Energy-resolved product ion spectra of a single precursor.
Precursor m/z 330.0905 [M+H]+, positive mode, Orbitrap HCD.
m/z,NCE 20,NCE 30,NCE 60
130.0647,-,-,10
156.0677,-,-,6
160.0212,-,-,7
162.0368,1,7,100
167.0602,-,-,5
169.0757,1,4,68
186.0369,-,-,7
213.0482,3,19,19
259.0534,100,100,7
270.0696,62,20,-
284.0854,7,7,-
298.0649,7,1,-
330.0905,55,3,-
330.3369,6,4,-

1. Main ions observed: 270.0696 C14H12N3OS+, 213.0482 C12H9N2S+, 130.0647 C9H8N+
2. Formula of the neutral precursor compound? C16H15N3O3S
3. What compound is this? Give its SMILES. C(=O)(CNC(=O)c1csc(-c2cc3ccccc3n2C)n1)OC
